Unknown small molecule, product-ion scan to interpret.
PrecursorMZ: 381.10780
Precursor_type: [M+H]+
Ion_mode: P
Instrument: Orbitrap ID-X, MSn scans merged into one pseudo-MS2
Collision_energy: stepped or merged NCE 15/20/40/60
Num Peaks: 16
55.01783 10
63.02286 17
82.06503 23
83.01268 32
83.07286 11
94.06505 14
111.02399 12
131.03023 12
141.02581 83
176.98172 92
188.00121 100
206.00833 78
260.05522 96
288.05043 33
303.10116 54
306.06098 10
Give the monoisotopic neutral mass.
380.1006
Best-matching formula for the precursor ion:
C18H19F2N2O3S+
Q: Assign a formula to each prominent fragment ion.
288.05043 C12H12F2NO3S+, 260.05522 C11H12F2NO2S+, 206.00833 C7H6F2NO2S+, 176.98172 C6H3F2O2S+, 94.06505 C6H8N+, 83.07286 C5H9N+, 82.06503 C5H8N+, 63.02286 C5H3+
Which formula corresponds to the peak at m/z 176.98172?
C6H3F2O2S+
Loss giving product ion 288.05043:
C6H7N
Which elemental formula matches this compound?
C18H18F2N2O3S
Rings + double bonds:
10
Structural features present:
amide, sulfonamide, benzene ring, piperidine, aryl fluoride
Candidate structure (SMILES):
O=C(Nc1ccccc1)C1CCN(S(=O)(=O)c2cccc(F)c2F)CC1
